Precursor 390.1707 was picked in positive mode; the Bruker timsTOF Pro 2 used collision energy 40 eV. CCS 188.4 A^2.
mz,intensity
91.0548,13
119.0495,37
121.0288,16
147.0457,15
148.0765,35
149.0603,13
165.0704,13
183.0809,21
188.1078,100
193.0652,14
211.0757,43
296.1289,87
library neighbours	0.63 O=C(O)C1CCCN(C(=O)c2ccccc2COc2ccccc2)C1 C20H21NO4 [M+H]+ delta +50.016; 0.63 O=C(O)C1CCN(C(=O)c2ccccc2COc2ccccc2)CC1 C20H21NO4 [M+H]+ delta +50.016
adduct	[M+H]+
formula	C24H23NO4
precursor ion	C24H24NO4+
rdbe	14
name	N-[(2,3-dihydro-1,4-benzodioxin-2-yl)methyl]-N-methyl-2-(phenoxymethyl)benzamide
smiles	CN(CC1COc2ccccc2O1)C(=O)c1ccccc1COc1ccccc1
